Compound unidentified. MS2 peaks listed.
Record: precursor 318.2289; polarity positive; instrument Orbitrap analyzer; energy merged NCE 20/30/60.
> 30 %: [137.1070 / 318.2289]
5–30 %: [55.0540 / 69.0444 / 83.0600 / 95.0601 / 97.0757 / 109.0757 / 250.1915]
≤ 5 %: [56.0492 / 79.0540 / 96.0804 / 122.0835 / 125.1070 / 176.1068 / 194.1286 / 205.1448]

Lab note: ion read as [M+H]+, so M = 318.2289 - 1.0073 = 317.2216 Da.
There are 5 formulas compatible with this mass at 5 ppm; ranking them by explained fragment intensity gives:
C17H27N5O +0.2 ppm, 100%
C14H28FN5O2 -3.4 ppm, 93%
C17H35NS2 +1.7 ppm, 10%
C16H31NO5 +4.4 ppm, 10%
C12H27F4N5 +4.3 ppm, 1%
Chosen: C17H27N5O. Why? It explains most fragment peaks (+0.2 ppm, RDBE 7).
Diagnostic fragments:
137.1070 C8H13N2+, loss of C9H15N3O
109.0757 C6H9N2+, loss of C11H19N3O
95.0601 C5H7N2+, loss of C12H21N3O
69.0444 C3H5N2+, loss of C14H23N3O
55.0540 C4H7+, loss of C13H21N5O
Likely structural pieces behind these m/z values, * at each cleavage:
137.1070 *Cc1c(C(C)C)cnn1C
69.0444 *n1ccnc1
Output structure CC(C)c1cnn(C)c1CNC1CC(Cn2ccnc2)CC1O, formula C17H27N5O.
